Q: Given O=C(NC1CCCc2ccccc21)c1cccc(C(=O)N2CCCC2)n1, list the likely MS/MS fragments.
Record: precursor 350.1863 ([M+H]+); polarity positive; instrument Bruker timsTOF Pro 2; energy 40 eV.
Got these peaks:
High (above 30% of base peak): [131.086 [C10H11+], 175.088 [C10H11N2O+]]
Mid (5-30%): [78.035 [C5H4N+], 91.055 [C7H7+], 106.030 [C6H4NO+], 121.041 [C6H5N2O+], 129.070 [C10H9+], 203.082 [C11H11N2O2+], 220.108 [C11H14N3O2+]]
Low (below 5%): [115.056 [C9H7+], 116.062 [C9H8+], 149.036 [C7H5N2O2+], 193.105]
Collision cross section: 259.3
